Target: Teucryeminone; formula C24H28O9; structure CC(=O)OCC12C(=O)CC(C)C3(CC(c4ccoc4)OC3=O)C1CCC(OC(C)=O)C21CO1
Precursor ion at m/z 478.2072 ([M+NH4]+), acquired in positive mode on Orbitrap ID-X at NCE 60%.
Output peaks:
1) 67.054 [40] C5H7+
2) 69.033 [38] C4H5O+
3) 81.033 [100] C5H5O+
4) 91.054 [33] C7H7+
5) 95.049 [77] C6H7O+
6) 105.070 [37] C8H9+
7) 117.070 [30] C9H9+
8) 121.065 [28] C8H9O+
9) 129.070 [33] C10H9+
10) 133.065 [42] C9H9O+
11) 143.085 [62]
12) 145.101 [30]
13) 155.085 [38]
14) 157.101 [27]
15) 167.086 [31]
16) 169.101 [43]
17) 171.081 [31] C12H11O+
18) 179.086 [37]
19) 183.081 [51]
20) 185.096 [36] C13H13O+
